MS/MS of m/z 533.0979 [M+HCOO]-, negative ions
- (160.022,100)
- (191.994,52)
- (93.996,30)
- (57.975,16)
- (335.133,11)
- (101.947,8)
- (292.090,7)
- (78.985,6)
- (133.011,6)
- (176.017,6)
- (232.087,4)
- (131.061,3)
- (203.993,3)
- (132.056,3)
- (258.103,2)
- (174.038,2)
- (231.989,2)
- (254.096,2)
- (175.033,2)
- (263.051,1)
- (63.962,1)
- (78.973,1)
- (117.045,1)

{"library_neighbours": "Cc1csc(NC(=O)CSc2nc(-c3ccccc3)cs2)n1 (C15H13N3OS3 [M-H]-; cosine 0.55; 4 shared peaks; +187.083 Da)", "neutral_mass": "488.1011", "formula": "C22H24N4O3S3", "groups": "amide, aniline nitrogen, sulfonamide, thioether, benzene ring, piperazine, thiazole", "smiles": "CS(=O)(=O)N1CCN(c2ccccc2NC(=O)CSc2nc(-c3ccccc3)cs2)CC1", "name": "N-{2-[4-(methylsulfonyl)-1-piperazinyl]phenyl}-2-[(4-phenyl-1,3-thiazol-2-yl)sulfanyl]acetamide", "instrument": "Orbitrap ID-X", "collision_energy": "NCE 60"}
